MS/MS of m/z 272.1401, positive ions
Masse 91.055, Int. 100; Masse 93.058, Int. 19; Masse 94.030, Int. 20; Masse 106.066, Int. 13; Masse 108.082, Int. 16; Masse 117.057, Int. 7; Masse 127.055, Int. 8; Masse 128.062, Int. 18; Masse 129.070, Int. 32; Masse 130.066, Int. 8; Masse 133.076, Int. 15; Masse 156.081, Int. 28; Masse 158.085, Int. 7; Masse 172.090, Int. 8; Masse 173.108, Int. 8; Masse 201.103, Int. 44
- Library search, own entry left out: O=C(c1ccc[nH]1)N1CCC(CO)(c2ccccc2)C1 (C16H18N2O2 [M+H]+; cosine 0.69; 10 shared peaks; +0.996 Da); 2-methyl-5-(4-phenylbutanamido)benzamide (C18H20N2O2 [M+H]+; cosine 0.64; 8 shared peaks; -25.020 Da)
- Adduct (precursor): [M+H]+
- Monoisotopic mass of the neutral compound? 271.1321
- Formulas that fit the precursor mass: C15H17N3O2 (+2.8 ppm), C7H21N5O4S (+5.2 ppm), C11H23ClFNO3 (-8.2 ppm); 18 CHNOPSFCl formulas within 10 ppm
- What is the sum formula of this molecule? C15H17N3O2
- Which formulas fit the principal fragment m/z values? 201.103 C12H13N2O+; 94.030 C5H4NO+; 91.055 C7H7+
- Write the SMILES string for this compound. Cc1ccc(-c2nn(CCC(N)=O)c(=O)cc2C)cc1
- Identity: 3-[4-methyl-3-(4-methylphenyl)-6-oxo-1,6-dihydropyridazin-1-yl]propanamide
- Which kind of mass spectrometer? Bruker timsTOF Pro 2
- CE: 60 eV
